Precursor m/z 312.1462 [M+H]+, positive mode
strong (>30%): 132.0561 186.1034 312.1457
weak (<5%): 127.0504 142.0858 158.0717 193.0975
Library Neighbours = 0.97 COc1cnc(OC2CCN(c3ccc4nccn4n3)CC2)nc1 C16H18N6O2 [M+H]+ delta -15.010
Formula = C16H17N5O2
Smiles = Cc1cc(C(=O)NC2CCN(c3ncccc3C#N)CC2)no1
Name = N-[1-(3-cyanopyridin-2-yl)piperidin-4-yl]-5-methyl-1,2-oxazole-3-carboxamide
Instrument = Bruker timsTOF Pro 2
Collision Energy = 20 eV
Ccs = 171.1
